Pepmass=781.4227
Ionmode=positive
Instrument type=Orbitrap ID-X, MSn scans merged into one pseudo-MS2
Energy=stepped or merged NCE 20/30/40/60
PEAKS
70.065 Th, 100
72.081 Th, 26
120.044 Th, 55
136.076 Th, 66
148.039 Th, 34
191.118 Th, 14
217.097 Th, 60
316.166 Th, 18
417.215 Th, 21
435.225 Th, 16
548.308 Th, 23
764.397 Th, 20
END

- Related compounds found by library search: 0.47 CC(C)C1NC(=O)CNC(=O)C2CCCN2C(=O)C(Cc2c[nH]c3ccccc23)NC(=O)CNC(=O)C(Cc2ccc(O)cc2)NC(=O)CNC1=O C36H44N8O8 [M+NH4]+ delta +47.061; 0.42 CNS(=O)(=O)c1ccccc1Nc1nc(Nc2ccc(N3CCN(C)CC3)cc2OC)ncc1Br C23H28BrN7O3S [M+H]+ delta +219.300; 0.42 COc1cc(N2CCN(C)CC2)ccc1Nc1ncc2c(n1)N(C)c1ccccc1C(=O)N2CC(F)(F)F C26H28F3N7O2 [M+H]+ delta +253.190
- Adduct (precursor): [M+NH4]+
- Give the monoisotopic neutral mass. 763.3905
- What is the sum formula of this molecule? C39H53N7O9
- Precursor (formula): C39H57N8O9+
- Which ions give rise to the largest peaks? 764.397 C39H54N7O9+; 136.076 C8H10NO+; 72.081 C4H10N+; 70.065 C4H8N+
- Double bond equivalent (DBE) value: 17
- So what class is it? Amino acids, peptides, and analogues
- SMILES: C1(=O)C(C(C)C)NC(=O)c2ccccc2NC(=O)C(Cc2ccc(O)cc2)NC(=O)C(C)NC(=O)C(C(C)O)NC(=O)C(C(C)CC)NC(=O)C2CCCN12
